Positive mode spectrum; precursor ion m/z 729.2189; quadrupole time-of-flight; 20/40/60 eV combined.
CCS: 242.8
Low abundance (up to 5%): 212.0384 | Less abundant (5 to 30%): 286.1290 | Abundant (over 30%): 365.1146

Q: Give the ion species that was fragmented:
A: [2M+H]+
Q: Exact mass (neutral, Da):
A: 364.1068
Q: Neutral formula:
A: C15H19F3N2O3S
